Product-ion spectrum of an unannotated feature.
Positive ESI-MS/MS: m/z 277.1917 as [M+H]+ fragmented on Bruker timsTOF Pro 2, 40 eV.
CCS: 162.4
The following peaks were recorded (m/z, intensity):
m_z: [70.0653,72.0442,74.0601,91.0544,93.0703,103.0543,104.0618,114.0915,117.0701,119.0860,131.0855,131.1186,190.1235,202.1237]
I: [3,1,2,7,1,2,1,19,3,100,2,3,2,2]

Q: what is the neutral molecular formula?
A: C16H24N2O2
Q: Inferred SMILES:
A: Cc1ccc(C)c(CC(=O)N2CCOC(C(C)N)C2)c1
